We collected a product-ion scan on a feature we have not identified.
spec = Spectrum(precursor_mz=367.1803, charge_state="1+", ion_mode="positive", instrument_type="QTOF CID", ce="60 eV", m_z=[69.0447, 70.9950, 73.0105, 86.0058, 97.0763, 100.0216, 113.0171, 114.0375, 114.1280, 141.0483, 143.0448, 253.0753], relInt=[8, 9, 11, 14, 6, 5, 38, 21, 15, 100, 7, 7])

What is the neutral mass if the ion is [M+H]+? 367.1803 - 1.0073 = 366.1730 Da.
63 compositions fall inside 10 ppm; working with C17H26N4O3S (+1.3 ppm; RDBE 7).
Fragment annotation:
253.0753 C10H13N4O2S+, loss of C7H14O
141.0483 C6H9N2S+, loss of C11H18N2O3
114.1280 C7H16N+, loss of C10H11N3O3S
113.0171 C4H5N2S+, loss of C13H22N2O3
86.0058 C3H4NS+, loss of C14H23N3O3
Give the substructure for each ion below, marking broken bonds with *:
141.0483 *Cc1csc(N(*)CC)n1
114.1280 *NC(*)(CCC)CCC
86.0058 *c1csc(*)n1
The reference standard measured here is N-{4-[(2,5-dioxo-4,4-dipropylimidazolidin-1-yl)methyl]-1,3-thiazol-2-yl}-N-ethylacetamide, C17H26N4O3S, CCCC1(CCC)NC(=O)N(Cc2csc(N(CC)C(C)=O)n2)C1=O.
